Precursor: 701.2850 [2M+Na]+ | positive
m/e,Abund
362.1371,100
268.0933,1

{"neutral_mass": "339.1471", "formula": "C20H21NO4", "fragments": "362.1371 C20H21NNaO4+", "smiles": "O=C(O)C1CCCN(C(=O)c2ccccc2COc2ccccc2)C1", "instrument": "Bruker timsTOF Pro 2", "collision_energy": "40 eV", "ccs": "250.1"}
